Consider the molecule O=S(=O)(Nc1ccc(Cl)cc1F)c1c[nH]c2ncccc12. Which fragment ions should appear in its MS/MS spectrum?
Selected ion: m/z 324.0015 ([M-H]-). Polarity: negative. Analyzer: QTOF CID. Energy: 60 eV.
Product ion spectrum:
m/z: 115.0295,116.0374,117.0454,122.9879,132.0328
Abund: 35,52,100,12,5
ann: C7H3N2-,C7H4N2-,C7H5N2-,C6H2ClN-,-
CCS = 174.2
